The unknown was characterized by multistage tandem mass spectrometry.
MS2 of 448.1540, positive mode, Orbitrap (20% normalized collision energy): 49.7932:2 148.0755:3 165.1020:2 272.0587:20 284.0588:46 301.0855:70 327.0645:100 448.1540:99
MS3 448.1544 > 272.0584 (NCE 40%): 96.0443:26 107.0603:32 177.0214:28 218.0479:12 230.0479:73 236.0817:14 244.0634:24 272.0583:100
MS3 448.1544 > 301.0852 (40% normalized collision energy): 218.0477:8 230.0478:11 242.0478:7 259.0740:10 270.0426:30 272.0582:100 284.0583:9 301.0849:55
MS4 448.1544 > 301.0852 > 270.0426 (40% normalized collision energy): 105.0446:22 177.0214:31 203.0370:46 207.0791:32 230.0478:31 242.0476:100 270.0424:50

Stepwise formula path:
C24H23ClN5O2+ -(C10H12N2O)-> C14H11ClN3O+
C24H23ClN5O2+ -(C9H9NO)-> C15H14ClN4O+ -(CH5N)-> C14H9ClN3O+
Adduct: [M+H]+. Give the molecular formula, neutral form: C24H22ClN5O2. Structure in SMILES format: CCc1ccc(NC(=O)N2CCc3nc4cc(-c5ccccc5Cl)[nH]n4c(=O)c3C2)cc1.
